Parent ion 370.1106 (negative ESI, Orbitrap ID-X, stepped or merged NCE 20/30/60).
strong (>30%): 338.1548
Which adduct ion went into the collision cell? [M+Cl]-. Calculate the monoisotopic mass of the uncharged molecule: 335.1416. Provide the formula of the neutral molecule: C15H21N5O2S.
